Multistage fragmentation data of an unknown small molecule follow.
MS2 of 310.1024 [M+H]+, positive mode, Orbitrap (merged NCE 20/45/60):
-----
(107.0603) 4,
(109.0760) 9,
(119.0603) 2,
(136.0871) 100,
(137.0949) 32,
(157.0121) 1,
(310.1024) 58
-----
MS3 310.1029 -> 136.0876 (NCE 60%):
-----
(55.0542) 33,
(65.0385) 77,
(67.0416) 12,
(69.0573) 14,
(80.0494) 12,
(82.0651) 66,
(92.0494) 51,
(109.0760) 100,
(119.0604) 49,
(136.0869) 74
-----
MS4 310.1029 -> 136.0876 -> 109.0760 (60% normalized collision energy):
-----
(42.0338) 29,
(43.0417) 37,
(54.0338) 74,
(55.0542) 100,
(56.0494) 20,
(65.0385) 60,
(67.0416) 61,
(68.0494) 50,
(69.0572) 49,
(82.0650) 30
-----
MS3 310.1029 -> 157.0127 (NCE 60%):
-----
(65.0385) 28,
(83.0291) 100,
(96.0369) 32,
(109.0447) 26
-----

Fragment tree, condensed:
C14H17FN3O2S+ -(C7H11N3O)-> C7H6FOS+
Question: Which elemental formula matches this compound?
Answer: C14H16FN3O2S
Question: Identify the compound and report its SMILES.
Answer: Cc1ccc(S(=O)(=O)Nc2c3c(nn2C)CCC3)c(F)c1
